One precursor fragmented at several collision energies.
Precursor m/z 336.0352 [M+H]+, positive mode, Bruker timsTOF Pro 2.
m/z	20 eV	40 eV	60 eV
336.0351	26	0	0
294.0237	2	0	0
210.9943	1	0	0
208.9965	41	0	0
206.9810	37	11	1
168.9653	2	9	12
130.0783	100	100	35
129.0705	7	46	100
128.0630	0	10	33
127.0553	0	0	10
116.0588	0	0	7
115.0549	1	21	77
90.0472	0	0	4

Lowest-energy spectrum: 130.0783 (C10H10+) on top. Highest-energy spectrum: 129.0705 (C10H9+) on top.
Main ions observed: 208.9965 C10H10Br+; 206.9810 C10H8Br+; 168.9653 C7H6Br+; 130.0783 C10H10+; 129.0705 C10H9+; 128.0630 C10H8+; 127.0553 C10H7+; 115.0549 C9H7+. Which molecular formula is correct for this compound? C14H14BrN3O2. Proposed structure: c1cc(Br)ccc1CC1CN(C(=O)c2noc(C)n2)C1.
